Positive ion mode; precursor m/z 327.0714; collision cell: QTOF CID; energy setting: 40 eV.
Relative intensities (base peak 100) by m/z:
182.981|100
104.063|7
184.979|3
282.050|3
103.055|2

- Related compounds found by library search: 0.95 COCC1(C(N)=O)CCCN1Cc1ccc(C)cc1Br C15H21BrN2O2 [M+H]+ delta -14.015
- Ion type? [M+H]+
- Anyone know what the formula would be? C14H19BrN2O2
- Predicted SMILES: C1C(OC)CC(C(N)=O)N1Cc1ccc(C)cc1Br
